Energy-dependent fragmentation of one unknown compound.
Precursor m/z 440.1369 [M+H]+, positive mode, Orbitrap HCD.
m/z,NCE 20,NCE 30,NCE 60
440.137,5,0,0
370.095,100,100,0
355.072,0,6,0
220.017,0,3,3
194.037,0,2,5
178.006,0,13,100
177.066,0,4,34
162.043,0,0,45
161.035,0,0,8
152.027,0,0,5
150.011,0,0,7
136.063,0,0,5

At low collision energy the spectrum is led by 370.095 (C19H17ClN3O3+); at high energy, 178.006 (C9H5ClNO+) takes over.
formula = C23H22ClN3O4
smiles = CC1(C)COc2cc(NC(=O)c3c(-c4ccccc4Cl)noc3C)ccc2N(C)C1=O
